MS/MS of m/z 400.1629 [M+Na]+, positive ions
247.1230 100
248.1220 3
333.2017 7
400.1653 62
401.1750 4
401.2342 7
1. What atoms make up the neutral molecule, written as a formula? C22H23N3O3
2. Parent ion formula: C22H23N3NaO3+
3. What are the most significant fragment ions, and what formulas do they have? 247.1230 C17H15N2+
4. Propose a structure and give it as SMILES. O=C(O)C1(CNCc2cn(Cc3ccccc3)nc2-c2ccccc2)COC1
5. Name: 3-({[(1-benzyl-3-phenyl-1H-pyrazol-4-yl)methyl]amino}methyl)oxetane-3-carboxylic acid
6. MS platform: Bruker timsTOF Pro 2
7. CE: 20 eV
8. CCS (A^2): 189.9
